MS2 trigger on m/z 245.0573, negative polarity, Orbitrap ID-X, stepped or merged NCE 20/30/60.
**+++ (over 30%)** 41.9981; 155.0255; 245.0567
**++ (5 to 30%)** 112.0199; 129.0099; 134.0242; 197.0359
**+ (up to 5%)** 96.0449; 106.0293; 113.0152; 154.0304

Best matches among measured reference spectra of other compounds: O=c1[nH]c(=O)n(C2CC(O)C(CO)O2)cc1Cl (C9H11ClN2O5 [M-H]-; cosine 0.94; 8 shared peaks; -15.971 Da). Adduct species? [M-H]-. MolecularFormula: C9H11FN2O5. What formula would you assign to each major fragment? 197.0359 C8H6FN2O3-, 113.0152 C4H2FN2O-, 41.9981 CNO-. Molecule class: Pyrimidine nucleosides / Pyrimidine 2-deoxyribonucleosides. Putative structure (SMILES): C1(CO)OC(n2cc(F)c(=O)[nH]c2=O)CC1O. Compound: floxuridine.
